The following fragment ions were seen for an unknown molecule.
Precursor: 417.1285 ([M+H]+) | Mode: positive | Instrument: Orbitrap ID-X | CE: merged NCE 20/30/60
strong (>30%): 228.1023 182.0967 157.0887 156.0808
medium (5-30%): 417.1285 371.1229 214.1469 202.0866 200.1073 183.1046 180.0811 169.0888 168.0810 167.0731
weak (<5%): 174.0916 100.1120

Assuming [M+H]+, subtracting the adduct gives 417.1285 - 1.0073 = 416.1212 Da for the neutral.
Got 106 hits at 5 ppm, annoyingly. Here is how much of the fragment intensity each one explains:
C14H21FN8O2S2 -0.2 ppm, 100%
C14H21N6O7P +0.7 ppm, 100%
C21H21FN2O4S +1.5 ppm, 100%
C20H20N2O8 -1.8 ppm, 100%
C16H16F4N6O3 -1.9 ppm, 100%
NOTE: C21H21FN2O4S and C20H20N2O8 tie on coverage -> reporting C21H21FN2O4S (+1.5 ppm, RDBE 12)
MS2 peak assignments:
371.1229 C20H20FN2O2S+, loss of formic acid (or H2O + CO) (CH2O2)
228.1023 C14H14NO2+, loss of C7H8FNO2S
214.1469 C14H18N2+, loss of C7H4FO4S
202.0866 C12H12NO2+, loss of C9H10FNO2S
182.0967 C13H12N+, loss of C8H10FNO4S
180.0811 C13H10N+, loss of C8H12FNO4S
168.0810 C12H10N+, loss of C9H12FNO4S
157.0887 C11H11N+, loss of C10H11FNO4S
156.0808 C11H10N+, loss of C10H12FNO4S
Substructure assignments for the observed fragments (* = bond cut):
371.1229 *Cc1c2n(c3ccccc13)CC(N(C)S(=O)(=O)c1ccc(F)cc1)CC2
228.1023 *C1CCc2c(CC(=O)O)c3ccccc3n2C1
214.1469 *Cc1c2n(c3ccccc13)CC(N(*)C)CC2
182.0967 *Cc1c2n(c3ccccc13)CC(*)CC2
The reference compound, CN(C1CCc2c(CC(=O)O)c3ccccc3n2C1)S(=O)(=O)c1ccc(F)cc1, has the formula C21H21FN2O4S.
